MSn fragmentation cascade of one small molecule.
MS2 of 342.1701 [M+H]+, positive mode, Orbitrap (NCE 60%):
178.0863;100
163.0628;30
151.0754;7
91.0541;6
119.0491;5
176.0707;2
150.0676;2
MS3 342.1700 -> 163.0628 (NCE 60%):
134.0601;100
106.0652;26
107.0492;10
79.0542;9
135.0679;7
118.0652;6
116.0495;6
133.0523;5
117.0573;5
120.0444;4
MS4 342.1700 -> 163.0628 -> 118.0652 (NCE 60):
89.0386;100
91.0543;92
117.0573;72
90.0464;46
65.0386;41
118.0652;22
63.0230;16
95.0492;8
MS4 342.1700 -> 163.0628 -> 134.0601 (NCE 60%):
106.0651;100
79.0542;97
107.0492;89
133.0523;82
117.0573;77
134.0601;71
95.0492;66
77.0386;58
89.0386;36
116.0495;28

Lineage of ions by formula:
C20H24NO4+ -(C11H15O2)-> C9H9NO2+ -(CHO2)-> C8H8N+
C20H24NO4+ -(C11H15O2)-> C9H9NO2+ -(CHO)-> C8H8NO+
FORMULA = C20H23NO4
NAME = (+)-Corypalmine
SMILES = COc1cc2c(cc1O)CCN1Cc3c(ccc(OC)c3OC)CC21
